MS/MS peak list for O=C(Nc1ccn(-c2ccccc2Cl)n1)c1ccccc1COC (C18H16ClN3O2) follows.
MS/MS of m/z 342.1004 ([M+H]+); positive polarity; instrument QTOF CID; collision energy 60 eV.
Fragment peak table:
89.0393:20 [C7H5+]
90.0472:24 [C7H6+]
91.0552:100 [C7H7+]
111.0007:25 [C6H4Cl+]
116.0506:24 [C8H6N+]
117.0581:27 [C8H7N+]
118.0423:8
119.0503:38 [C8H7O+]
128.0505:8 [C9H6N+]
138.0117:8
142.0538:24
146.0616:10 [C9H8NO+]
149.0167:13
149.0610:15 [C9H9O2+]
150.0116:12
177.0223:12 [C9H6ClN2+]
